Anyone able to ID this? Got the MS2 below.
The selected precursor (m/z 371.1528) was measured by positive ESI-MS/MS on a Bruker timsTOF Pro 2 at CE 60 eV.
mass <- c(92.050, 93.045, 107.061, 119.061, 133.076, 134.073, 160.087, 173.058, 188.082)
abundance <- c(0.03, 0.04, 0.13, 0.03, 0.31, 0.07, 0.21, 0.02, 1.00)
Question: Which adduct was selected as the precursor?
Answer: [M+H]+
Question: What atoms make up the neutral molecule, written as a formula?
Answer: C19H19FN4O3
Question: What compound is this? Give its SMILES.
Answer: Cc1cc(C)n2nc(C)c(C(=O)NCC(C(=O)O)c3ccc(F)cc3)c2n1
